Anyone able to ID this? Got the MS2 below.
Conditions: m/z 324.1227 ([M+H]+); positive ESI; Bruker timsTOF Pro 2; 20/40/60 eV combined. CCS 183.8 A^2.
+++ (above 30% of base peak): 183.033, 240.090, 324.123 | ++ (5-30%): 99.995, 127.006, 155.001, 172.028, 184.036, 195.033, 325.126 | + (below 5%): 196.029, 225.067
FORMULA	C14H18ClN5O2
SMILES	CCNc1ncc(C(=O)NC(C)(C)c2noc(C)n2)cc1Cl
